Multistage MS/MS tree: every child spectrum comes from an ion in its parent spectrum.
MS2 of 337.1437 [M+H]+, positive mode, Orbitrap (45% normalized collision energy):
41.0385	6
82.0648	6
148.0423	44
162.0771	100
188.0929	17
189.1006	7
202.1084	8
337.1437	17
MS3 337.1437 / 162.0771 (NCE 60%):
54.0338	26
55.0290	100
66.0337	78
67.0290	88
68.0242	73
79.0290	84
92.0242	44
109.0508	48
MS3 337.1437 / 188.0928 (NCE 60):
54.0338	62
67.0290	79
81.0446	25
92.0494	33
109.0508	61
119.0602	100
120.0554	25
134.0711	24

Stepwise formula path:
C14H21N6O2S+, minus C7H13NO2S gives C7H8N5+
C14H21N6O2S+, minus C5H11NO2S gives C9H10N5+
{"formula": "C14H20N6O2S", "smiles": "Cc1cc(N2CC(CN(C)S(=O)(=O)C3CC3)C2)n2ncnc2n1"}
